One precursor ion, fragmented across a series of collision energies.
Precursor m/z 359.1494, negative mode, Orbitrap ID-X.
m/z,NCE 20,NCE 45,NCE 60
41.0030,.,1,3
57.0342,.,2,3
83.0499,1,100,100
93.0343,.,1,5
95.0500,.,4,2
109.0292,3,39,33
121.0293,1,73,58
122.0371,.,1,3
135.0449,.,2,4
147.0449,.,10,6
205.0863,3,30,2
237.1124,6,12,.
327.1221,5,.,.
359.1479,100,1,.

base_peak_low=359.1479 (C20H23O6-); base_peak_high=83.0499 (C5H7O-)
- Identify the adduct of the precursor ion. [M-H]-
- Main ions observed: 237.1124 C13H17O4-; 205.0863 C12H13O3-; 121.0293 C7H5O2-; 109.0292 C6H5O2-; 83.0499 C5H7O-
- Which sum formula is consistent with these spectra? C20H24O6
- Molecular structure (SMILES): COC(CCC(=O)CCc1ccc(O)c(O)c1)Cc1ccc(O)c(O)c1
